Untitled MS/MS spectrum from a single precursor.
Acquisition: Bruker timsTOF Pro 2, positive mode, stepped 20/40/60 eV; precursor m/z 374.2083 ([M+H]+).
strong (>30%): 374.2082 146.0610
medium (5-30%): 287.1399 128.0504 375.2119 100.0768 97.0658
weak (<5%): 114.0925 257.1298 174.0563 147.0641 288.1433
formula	C20H27N3O4
smiles	O=C(CC1C(=O)Nc2ccccc21)NCC(C1CCOC1)N1CCOCC1
name	N-[2-(morpholin-4-yl)-2-(oxolan-3-yl)ethyl]-2-(2-oxo-2,3-dihydro-1H-indol-3-yl)acetamide
